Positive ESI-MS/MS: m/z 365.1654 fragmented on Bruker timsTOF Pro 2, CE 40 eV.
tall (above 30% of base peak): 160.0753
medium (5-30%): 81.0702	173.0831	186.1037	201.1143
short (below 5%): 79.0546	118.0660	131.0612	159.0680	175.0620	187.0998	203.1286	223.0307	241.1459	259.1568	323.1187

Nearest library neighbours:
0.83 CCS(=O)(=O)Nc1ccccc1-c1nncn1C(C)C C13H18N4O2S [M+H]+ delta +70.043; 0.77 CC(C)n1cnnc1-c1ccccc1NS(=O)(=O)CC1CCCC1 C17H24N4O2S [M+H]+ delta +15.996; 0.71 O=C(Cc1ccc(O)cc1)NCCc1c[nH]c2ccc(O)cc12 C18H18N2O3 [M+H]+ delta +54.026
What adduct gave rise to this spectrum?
[M+H]+
Empirical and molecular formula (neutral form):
C17H24N4O3S
What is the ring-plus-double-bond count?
8
2D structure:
CC(C)n1cnnc1-c1ccccc1NS(=O)(=O)CC1CCCCO1
